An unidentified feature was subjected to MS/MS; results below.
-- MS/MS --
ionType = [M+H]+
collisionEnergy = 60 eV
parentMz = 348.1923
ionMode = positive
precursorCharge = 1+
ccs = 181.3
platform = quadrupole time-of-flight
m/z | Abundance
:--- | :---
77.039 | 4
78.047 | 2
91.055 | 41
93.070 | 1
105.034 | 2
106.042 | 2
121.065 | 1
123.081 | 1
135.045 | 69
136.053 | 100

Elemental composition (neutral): C18H25N3O4
Proposed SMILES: COc1cccc(CNC(c2nc(C)no2)C2CCOCC2)c1OC
Identified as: [(2,3-dimethoxyphenyl)methyl][(3-methyl-1,2,4-oxadiazol-5-yl)(oxan-4-yl)methyl]amine
